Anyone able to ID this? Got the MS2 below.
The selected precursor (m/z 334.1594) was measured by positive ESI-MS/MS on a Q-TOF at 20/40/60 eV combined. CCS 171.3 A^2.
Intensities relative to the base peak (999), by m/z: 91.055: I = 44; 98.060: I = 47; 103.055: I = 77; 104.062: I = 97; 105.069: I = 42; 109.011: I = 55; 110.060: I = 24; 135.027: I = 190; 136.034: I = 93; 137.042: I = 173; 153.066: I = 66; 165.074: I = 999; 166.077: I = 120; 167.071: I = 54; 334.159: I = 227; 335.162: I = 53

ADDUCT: [M+H]+
NEUTRAL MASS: 333.1511
PRECURSOR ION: C17H24N3O2S+
FRAGMENTS: 165.074 C10H13S+, 137.042 C8H9S+, 135.027 C8H7S+
DIAGNOSTIC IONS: 91.055 = benzyl/tropylium
FORMULA: C17H23N3O2S
RDBE: 8
GROUPS: urea; thioether; benzene ring
SMILES: C(C)(NC(=O)NCc1c(C)noc1C)c1ccc(SCC)cc1
NAME: 3-[(3,5-dimethyl-1,2-oxazol-4-yl)methyl]-1-{1-[4-(ethylsulfanyl)phenyl]ethyl}urea
